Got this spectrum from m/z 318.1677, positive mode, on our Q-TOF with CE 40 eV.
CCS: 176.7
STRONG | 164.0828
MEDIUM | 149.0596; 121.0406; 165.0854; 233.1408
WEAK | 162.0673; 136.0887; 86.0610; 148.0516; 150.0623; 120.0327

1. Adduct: [M+H]+
2. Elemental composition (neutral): C14H19N7O2
3. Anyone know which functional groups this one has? alcohol; aniline nitrogen; urea; pyridine; pyrrolidine
4. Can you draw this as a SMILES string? CN(C)c1ccc(NC(=O)N2CC(O)C(n3ccnn3)C2)cn1
